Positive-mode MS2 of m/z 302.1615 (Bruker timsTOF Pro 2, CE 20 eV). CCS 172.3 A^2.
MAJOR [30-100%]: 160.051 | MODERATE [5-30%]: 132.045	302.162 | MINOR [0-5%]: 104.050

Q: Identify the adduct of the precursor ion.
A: [M+H]+
Q: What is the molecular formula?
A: C15H19N5O2
Q: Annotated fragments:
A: 160.051 C8H6N3O+
Q: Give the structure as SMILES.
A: C1CCN(C(=O)c2ccc3c(c2)nnn3C)CC(=O)N1CC
Q: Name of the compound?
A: 1-ethyl-4-(1-methyl-1H-1,2,3-benzotriazole-5-carbonyl)-1,4-diazepan-2-one
